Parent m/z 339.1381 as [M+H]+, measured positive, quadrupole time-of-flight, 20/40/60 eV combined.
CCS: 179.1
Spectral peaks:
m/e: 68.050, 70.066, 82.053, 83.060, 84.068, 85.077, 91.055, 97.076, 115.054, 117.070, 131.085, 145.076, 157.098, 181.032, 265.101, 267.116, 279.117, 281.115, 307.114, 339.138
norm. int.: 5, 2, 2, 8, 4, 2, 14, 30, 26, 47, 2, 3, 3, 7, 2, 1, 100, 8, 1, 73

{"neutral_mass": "338.1300", "formula": "C16H22N2O4S", "fragments": "279.117 C14H19N2O2S+, 181.032 C9H9O2S+, 117.070 C9H9+, 115.054 C9H7+, 97.076 C5H9N2+, 91.055 C7H7+, 83.060 C4H7N2+, 68.050 C4H6N+", "smiles": "COCC(=O)N1CCN(S(=O)(=O)c2ccc3c(c2)CCC3)CC1", "name": "1-[4-(2,3-dihydro-1H-indene-5-sulfonyl)piperazin-1-yl]-2-methoxyethan-1-one"}
